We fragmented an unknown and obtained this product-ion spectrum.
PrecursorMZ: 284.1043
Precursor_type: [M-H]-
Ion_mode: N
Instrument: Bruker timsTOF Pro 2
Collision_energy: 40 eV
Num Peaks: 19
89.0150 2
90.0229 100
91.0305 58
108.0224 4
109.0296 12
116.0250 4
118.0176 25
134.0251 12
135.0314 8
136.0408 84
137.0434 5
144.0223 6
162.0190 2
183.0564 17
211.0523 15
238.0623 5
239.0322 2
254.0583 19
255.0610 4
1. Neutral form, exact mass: 285.1113
2. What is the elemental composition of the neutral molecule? C15H15N3O3
3. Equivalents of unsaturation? 10
4. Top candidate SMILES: COc1ccc(OC)c(CNC(=O)c2cc(C#N)c[nH]2)c1
